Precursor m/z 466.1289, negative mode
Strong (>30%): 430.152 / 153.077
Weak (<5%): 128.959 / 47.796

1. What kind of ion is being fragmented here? [M+Cl]-
2. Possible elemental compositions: C23H21N5O4 (+0.3 ppm), C14H26F5NO8 (+3.8 ppm), C13H27F6N5S2 (-4.0 ppm); 85 CHNOPSFCl formulas within 5 ppm
3. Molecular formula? C23H21N5O4
4. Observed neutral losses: ClH (hydrogen chloride) to 430.152
5. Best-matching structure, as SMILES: COC(=O)c1cccc(C#Cc2cccc(NC(=O)N3CCn4nnc(CO)c4C3)c2)c1
6. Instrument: Orbitrap ID-X
7. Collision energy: NCE 20%
